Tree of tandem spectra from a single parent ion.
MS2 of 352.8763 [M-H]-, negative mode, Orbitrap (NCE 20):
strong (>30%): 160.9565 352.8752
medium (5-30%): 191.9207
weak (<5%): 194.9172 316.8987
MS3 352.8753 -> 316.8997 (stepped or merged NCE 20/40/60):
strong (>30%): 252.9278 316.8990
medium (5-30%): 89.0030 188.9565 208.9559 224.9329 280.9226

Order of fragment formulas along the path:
C12H5Cl4O2S- -(ClH)-> C12H4Cl3O2S-
1. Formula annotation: C12H6Cl4O2S
2. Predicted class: Organosulfur compounds > Thioethers > Aryl thioethers
3. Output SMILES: Oc1c(Cl)cc(Cl)cc1Sc1cc(Cl)cc(Cl)c1O
4. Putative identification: bithionol
